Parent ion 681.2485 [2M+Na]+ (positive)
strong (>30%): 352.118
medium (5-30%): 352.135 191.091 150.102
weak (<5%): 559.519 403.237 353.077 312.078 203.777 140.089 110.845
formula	C16H16FN5O2
fragments	352.118 C16H16FN5NaO2+
name	4-fluoro-2-[(2S,4R)-4-methoxy-2-(1H-1,2,4-triazol-5-yl)pyrrolidine-1-carbonyl]-1H-indole
smiles	COC1CC(c2ncn[nH]2)N(C(=O)c2cc3c(F)cccc3[nH]2)C1
instrument	Bruker timsTOF Pro 2
collision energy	60 eV
ccs	251.1
